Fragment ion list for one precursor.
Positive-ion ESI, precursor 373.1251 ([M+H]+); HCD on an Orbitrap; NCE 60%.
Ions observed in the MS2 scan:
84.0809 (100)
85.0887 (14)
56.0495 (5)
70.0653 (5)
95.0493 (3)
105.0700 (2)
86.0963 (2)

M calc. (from [M+H]+): 373.1251 - 1.0073 = 372.1178 Da
Elemental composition C16H24N2O4S2 (+0.2 ppm, RDBE 6), picked from 64 formulas within 5 ppm.
Fragments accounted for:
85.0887 C5H11N+, loss of C11H14NO4S2
84.0809 C5H10N+, loss of C11H15NO4S2; tetrahydropyridinium (piperidine type)
70.0653 C4H8N+, loss of C12H17NO4S2
56.0495 C3H6N+, loss of C13H19NO4S2
Verdict: S(=O)(=O)(c1cccc(S(=O)(=O)N2CCCCC2)c1)N1CCCCC1 (formula C16H24N2O4S2).
